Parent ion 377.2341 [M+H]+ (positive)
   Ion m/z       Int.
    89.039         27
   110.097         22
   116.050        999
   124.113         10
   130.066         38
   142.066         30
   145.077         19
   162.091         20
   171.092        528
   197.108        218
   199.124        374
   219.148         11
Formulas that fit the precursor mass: C23H28N4O (+1.4 ppm), C23H36S2 (+2.6 ppm), C18H34FN2O3P (-6.1 ppm), C13H31F3N6OS (+9.6 ppm); 38 CHNOPSFCl formulas within 10 ppm
So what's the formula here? C23H28N4O
Double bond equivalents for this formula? 12
Report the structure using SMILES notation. N#Cc1ccc(CN2CCC(NC3CCCOC3c3ccncc3)CC2)cc1
Which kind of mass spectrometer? Bruker timsTOF Pro 2
Which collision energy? 40 eV
Collision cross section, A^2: 185.6
